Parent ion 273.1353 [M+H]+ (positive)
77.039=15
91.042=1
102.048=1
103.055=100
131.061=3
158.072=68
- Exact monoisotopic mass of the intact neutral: 272.1273
- what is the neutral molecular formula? C14H16N4O2
- Assign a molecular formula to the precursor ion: C14H17N4O2+
- Proposed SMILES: n1(-c2ccccc2)ncc(CN2CCCC2C(=O)O)n1
- Instrument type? Bruker timsTOF Pro 2
- Energy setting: 40 eV
- CCS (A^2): 164.3
